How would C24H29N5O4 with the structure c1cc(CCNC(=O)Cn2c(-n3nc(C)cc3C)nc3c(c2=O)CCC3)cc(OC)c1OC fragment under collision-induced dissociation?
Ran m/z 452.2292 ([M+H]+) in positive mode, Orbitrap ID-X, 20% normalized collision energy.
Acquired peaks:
+++ > 30 % | 452.2288 [C24H30N5O4+]
++ 5–30 % | 271.1190 [C14H15N4O2+]
+ ≤ 5 % | 231.1240 [C12H15N4O+] / 315.0330
